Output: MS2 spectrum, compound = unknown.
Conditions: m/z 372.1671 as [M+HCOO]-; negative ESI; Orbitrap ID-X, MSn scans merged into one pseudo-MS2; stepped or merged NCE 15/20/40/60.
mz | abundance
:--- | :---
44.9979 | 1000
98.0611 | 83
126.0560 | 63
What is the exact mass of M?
327.1695
How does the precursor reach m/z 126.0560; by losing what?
C12H14N4O2
Which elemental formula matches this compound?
C17H21N5O2
Double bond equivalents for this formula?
10
What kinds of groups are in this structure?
amide; benzene ring
Candidate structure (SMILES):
CCNC(=O)CCC(=O)N1CC(n2cc(-c3ccccc3)nn2)C1
